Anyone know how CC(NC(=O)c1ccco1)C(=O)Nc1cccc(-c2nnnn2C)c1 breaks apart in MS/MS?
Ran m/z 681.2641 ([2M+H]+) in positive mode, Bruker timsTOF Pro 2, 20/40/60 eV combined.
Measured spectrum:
95.0129 20 C5H3O2+
133.0768 7 C8H9N2+
138.0552 75 C7H8NO2+
166.0501 40 C8H8NO3+
176.0930 61 C8H10N5+
341.1365 100 C16H17N6O3+
Collision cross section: 252.0
